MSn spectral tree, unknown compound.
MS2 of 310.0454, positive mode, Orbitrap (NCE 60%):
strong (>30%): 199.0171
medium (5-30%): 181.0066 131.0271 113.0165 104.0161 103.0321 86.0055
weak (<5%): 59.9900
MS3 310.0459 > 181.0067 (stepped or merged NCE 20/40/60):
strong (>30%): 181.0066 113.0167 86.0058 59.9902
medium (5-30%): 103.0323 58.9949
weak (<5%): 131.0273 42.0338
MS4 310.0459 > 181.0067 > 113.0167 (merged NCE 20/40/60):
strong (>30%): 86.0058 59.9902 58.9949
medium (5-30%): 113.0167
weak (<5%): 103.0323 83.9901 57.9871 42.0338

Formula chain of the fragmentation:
C13H10F2N3O2S+ -(C6H5F2N)-> C7H5N2O2S+ -(C3O2)-> C4H5N2S+
Q: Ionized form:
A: [M+H]+
Q: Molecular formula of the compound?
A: C13H9F2N3O2S
Q: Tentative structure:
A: c1(NC(=O)c2cnc3n(c2=O)CCS3)c(F)cccc1F
